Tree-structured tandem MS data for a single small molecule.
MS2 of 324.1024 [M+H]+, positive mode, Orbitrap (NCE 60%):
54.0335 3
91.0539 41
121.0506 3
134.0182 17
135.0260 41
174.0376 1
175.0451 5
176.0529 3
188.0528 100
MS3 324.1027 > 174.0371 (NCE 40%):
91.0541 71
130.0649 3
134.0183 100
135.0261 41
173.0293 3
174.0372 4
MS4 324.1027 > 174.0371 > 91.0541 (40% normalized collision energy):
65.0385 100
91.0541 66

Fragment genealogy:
C15H14N7S+ -(C5H6N6)-> C10H8NS+
1. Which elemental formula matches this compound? C15H13N7S
2. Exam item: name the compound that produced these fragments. N-[2-(4-phenyl-1,3-thiazol-2-yl)ethyl]tetraazolo[1,5-b]pyridazin-6-amine
3. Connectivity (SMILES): c1ccc(-c2csc(CCNc3ccc4nnnn4n3)n2)cc1
